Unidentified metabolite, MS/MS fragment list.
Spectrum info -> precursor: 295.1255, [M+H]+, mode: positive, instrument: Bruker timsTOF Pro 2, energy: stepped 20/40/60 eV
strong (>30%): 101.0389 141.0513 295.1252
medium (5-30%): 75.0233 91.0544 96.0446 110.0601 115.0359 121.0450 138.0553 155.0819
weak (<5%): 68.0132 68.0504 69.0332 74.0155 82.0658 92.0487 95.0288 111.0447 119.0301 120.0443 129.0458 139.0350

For [M+H]+ the neutral molecule weighs 295.1255 - 1.0073 = 294.1182.
32 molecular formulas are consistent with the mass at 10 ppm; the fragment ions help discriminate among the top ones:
C15H16F2N2O2 +0.8 ppm, 100%
C8H16F2N8S -1.5 ppm, 73%
C10H14N8O3 -2.3 ppm, 90%
C8H13F3N8O +6.1 ppm, 83%
C11H12F2N8 +9.9 ppm, 76%
The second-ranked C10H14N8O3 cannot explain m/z 95.0288, whereas C15H16F2N2O2 assigns it as C6H4F+.
Final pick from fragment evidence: C15H16F2N2O2, at +0.8 ppm, RDBE 8.
Consistent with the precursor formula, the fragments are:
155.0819 C7H11N2O2+, loss of C8H6F2
141.0513 C8H7F2+, loss of C7H10N2O2
138.0553 C7H8NO2+, loss of C8H9F2N
121.0450 C8H6F+, loss of C7H11FN2O2
101.0389 C8H5+, loss of C7H12F2N2O2
96.0446 C5H6NO+, loss of C10H11F2NO
91.0544 C7H7+, loss of C8H10F2N2O2; benzyl/tropylium
Confirmed: CCc1noc(C)c1C(=O)NC(C)c1ccc(F)c(F)c1 (C15H16F2N2O2).
